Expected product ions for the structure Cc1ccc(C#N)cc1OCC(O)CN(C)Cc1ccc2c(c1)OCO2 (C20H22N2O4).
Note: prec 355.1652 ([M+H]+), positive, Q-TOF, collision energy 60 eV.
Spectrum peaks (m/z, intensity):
77.0386[34] <C6H5+>, 79.0543[11] <C6H7+>, 105.0337[16] <C7H5O+>, 135.0446[100] <C8H7O2+>
CCS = 181.3
